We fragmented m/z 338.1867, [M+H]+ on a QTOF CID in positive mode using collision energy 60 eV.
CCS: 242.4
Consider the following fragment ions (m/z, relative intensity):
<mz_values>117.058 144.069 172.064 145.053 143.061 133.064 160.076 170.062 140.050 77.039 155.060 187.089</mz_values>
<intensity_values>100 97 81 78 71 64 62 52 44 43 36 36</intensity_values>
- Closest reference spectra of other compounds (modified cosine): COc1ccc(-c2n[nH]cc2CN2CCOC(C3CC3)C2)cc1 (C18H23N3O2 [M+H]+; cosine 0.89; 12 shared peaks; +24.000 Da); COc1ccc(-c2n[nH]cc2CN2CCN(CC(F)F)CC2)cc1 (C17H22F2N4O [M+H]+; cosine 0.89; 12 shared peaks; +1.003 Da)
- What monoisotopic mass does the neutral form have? 337.1790
- MolecularFormula: C20H23N3O2
- Which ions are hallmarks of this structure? 77.039 = phenyl
- functional_groups: methoxy; secondary amine; benzene ring; pyrazole
- Assigned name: {[3-(4-methoxyphenyl)-1H-pyrazol-4-yl]methyl}[2-(4-methoxyphenyl)ethyl]amine
- Can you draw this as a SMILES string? COc1ccc(CCNCc2c[nH]nc2-c2ccc(OC)cc2)cc1
